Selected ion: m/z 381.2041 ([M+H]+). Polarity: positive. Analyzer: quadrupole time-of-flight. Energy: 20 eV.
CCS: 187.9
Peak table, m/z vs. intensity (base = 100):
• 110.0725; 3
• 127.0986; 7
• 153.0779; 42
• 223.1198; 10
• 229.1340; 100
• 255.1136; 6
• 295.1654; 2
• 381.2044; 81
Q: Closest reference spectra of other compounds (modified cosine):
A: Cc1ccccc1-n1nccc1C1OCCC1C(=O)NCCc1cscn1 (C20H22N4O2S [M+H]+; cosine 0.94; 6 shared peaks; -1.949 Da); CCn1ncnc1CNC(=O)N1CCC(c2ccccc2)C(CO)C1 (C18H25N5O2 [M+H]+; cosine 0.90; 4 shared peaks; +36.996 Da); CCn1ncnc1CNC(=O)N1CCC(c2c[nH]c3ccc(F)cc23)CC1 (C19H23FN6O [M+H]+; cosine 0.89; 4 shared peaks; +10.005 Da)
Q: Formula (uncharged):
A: C20H24N6O2
Q: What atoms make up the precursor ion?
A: C20H25N6O2+
Q: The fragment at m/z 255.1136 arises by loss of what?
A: C5H10N4
Q: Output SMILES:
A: Cc1nc(CCNC(=O)C2CCOC2c2ccnn2-c2ccccc2C)n[nH]1
